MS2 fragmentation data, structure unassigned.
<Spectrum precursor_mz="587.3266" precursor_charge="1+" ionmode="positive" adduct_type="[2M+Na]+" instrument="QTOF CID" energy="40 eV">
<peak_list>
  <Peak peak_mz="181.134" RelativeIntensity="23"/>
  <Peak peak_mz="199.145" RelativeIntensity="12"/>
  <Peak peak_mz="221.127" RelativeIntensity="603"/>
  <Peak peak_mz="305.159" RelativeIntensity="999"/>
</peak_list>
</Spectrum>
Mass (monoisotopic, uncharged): 282.1692. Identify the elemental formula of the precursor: C26H44N8NaO6+. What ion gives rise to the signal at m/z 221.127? C10H18N2NaO2+. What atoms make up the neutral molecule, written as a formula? C13H22N4O3. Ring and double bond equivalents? 5. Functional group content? amide, alcohol, tertiary amine, piperazine. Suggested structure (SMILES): Cc1noc(C2CN(C(=O)CC(C)(C)O)CCN2C)n1.
